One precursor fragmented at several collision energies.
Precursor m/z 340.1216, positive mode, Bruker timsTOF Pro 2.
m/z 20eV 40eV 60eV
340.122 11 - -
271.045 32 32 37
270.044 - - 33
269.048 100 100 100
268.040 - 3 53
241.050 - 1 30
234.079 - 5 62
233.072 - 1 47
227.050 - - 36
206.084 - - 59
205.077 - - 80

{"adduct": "[M+H]+", "fragments": "269.048 C15H10ClN2O+; 268.040 C15H9ClN2O+; 233.072 C15H9N2O+; 206.084 C14H10N2+; 205.077 C14H9N2+", "formula": "C19H18ClN3O", "smiles": "N#Cc1ccccc1CNc1ccc(Cl)cc1C(=O)N1CCCC1"}
